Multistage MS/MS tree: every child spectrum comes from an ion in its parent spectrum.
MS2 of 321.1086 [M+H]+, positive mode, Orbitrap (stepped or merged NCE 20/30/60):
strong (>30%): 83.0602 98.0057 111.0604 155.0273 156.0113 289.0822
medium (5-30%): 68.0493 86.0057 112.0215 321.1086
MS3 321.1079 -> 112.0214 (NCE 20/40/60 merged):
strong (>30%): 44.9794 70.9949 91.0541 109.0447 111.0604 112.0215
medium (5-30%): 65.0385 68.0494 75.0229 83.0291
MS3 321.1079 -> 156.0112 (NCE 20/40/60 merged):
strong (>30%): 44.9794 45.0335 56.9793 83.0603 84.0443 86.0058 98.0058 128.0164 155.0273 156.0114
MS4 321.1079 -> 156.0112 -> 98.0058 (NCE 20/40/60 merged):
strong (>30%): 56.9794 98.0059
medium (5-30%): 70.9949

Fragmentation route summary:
C13H19F2N2O3S+ -(C8H13F2NO3)-> C5H6NS+
C13H19F2N2O3S+ -(C7H13F2NO)-> C6H6NO2S+ -(C2H2O2)-> C4H4NS+
1. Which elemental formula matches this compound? C13H18F2N2O3S
2. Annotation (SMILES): COCc1ncc(C(=O)NCC2(O)CCC(F)(F)CC2)s1
